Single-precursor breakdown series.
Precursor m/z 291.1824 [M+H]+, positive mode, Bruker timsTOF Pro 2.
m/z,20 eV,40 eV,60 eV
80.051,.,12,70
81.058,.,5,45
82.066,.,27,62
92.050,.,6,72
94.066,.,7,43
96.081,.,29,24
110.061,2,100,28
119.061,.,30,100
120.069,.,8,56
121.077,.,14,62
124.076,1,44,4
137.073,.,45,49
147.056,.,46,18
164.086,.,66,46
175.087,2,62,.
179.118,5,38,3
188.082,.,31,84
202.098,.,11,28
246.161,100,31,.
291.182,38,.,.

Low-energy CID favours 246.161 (C14H20N3O+), whereas high-energy CID favours 119.061 (C7H7N2+).
Interpreted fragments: 246.161 C14H20N3O+, 202.098 C11H12N3O+, 147.056 C8H7N2O+, 137.073 C7H9N2O+, 124.076 C7H10NO+, 121.077 C7H9N2+, 120.069 C7H8N2+, 119.061 C7H7N2+. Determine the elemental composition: C15H22N4O2. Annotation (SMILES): NC(=O)C(CC)(NC(=O)c1cnc(C2CC2)nc1)C(C)C. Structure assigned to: 2-[(2-cyclopropylpyrimidin-5-yl)formamido]-2-ethyl-3-methylbutanamide.
